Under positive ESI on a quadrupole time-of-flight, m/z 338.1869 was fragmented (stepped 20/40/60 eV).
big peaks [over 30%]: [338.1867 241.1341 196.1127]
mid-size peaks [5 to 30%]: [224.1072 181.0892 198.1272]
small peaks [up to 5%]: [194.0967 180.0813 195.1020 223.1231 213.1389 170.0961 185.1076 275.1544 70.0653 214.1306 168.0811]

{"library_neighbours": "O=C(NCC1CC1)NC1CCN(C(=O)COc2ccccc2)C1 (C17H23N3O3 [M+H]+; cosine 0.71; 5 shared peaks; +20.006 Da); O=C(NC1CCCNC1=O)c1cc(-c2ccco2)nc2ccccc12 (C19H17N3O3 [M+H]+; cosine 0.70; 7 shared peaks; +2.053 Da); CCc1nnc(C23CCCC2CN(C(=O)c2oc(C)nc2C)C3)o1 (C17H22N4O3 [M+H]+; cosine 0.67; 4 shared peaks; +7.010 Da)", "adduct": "[M+H]+", "neutral_mass": "337.1790", "formula": "C20H23N3O2", "precursor_ion": "C20H24N3O2+", "groups": "amide, lactam, benzene ring, pyridine", "smiles": "Cc1ccc2nc3c(c(C(=O)NC4CCCNC4=O)c2c1)CCCC3"}
